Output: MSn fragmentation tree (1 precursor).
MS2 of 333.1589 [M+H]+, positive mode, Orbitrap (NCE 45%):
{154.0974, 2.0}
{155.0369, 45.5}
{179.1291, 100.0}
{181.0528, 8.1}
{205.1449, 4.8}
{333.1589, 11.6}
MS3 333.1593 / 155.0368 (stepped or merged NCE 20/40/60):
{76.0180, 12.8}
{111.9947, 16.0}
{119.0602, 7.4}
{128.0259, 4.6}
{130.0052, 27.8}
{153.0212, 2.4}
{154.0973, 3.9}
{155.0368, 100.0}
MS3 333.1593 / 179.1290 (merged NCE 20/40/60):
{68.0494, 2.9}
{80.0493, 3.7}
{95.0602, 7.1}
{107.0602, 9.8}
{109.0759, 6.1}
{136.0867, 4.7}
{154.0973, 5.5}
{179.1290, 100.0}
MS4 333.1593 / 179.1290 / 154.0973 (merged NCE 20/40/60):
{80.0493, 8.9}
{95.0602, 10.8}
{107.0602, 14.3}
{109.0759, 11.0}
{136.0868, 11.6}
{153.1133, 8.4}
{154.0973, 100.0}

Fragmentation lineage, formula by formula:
C16H22ClN6+, minus C9H14N4 gives C7H8ClN2+
C16H22ClN6+, minus C7H7ClN2 gives C9H15N4+
1. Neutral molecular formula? C16H21ClN6
2. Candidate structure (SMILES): CN(C)c1cc(C)nc(N2CCN(c3ccc(Cl)cn3)CC2)n1
